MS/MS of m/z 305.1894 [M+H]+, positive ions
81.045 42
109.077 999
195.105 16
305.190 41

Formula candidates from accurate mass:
C22H24O (-1.9 ppm), C15H21FN6 (+3.1 ppm), C9H23F3N6O2 (-4.4 ppm), C16H29ClO3 (+5.3 ppm), C10H24N8OS (+9.0 ppm); 15 CHNOPSFCl formulas within 10 ppm
Which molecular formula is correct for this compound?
C15H21FN6
Determine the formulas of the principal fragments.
109.077 C6H9N2+, 81.045 C4H5N2+
Structure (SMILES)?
CCn1cc(CN2CCCN(c3ncc(F)cn3)CC2)cn1
Give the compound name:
1-[(1-ethyl-1H-pyrazol-4-yl)methyl]-4-(5-fluoropyrimidin-2-yl)-1,4-diazepane
Which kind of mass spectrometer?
Bruker timsTOF Pro 2
Energy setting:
20 eV
CCS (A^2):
170.4
